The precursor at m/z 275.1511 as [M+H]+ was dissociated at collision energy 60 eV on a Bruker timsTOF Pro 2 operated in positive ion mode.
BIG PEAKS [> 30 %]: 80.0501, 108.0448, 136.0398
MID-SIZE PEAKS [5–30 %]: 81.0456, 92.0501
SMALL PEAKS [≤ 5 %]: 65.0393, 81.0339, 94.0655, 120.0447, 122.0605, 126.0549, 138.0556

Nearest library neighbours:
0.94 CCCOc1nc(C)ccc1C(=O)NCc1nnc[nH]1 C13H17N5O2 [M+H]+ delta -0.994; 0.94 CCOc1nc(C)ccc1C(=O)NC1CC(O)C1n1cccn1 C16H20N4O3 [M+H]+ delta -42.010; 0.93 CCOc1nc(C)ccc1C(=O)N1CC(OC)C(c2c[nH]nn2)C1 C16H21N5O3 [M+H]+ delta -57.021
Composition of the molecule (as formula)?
C14H18N4O2
Major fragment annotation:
138.0556 C7H8NO2+; 136.0398 C7H6NO2+; 120.0447 C7H6NO+; 108.0448 C6H6NO+; 94.0655 C6H8N+; 92.0501 C6H6N+; 81.0456 C4H5N2+; 80.0501 C5H6N+
Detected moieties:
amide, pyridine, imidazole
Molecular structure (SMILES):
c1(OCC)nc(C)ccc1C(=O)N(C)Cc1c[nH]cn1
